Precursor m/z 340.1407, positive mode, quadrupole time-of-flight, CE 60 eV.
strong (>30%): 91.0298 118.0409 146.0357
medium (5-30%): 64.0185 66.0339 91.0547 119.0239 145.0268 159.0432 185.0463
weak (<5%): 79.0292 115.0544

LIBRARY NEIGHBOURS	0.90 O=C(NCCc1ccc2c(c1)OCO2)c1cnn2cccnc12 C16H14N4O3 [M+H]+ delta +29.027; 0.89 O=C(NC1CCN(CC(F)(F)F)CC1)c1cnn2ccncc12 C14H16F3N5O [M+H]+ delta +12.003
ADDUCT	[M+H]+
NEUTRAL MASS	339.1331
FORMULA	C17H17N5O3
PRECURSOR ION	C17H18N5O3+
FRAGMENTS	146.0357 C7H4N3O+, 118.0409 C6H4N3+, 91.0547 C7H7+
SMILES	n1ccc(C(=O)NCC(O)Cc2ccccc2)n2ncc(C(N)=O)c12
